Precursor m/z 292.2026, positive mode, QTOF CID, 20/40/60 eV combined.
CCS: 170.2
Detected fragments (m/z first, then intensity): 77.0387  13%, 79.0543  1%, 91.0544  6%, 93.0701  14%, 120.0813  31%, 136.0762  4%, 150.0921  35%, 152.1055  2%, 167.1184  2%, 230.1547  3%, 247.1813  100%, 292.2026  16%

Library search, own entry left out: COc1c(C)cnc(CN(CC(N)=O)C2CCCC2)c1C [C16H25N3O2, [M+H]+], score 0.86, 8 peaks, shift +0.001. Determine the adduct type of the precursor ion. [M+H]+. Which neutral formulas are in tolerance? C16H25N3O2 (+2.2 ppm), C14H30NO3P (-3.5 ppm), C11H26ClN7 (+5.2 ppm), C9H22FN9O (+7.5 ppm), C13H29N3O2S (-9.4 ppm); 8 CHNOPSFCl formulas within 10 ppm. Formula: C16H25N3O2. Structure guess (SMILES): COc1c(C)cnc(CNC2(C(N)=O)CCCCC2)c1C.
